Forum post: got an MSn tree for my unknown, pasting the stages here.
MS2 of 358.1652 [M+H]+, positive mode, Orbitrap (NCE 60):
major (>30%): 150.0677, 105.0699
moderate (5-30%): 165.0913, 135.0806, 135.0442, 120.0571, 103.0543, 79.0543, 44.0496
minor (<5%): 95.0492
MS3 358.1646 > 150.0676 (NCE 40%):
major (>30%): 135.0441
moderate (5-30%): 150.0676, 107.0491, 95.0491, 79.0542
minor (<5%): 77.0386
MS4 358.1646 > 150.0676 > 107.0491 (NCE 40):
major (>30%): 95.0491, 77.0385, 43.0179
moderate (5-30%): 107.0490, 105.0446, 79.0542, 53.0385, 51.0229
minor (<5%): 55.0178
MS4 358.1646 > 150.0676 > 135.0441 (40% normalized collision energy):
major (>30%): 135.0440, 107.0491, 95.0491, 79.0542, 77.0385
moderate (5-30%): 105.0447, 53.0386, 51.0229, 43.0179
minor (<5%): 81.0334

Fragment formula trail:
C20H24NO5+ -(C11H14NO3)-> C9H10O2+ -(C2H3O)-> C7H7O+
C20H24NO5+ -(C11H14NO3)-> C9H10O2+ -(CH3)-> C8H7O2+
Q: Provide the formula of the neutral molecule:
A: C20H23NO5
Q: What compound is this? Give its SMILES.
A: COc1ccc(OC)c(C(C)NC(=O)CCc2ccc(C(=O)O)cc2)c1
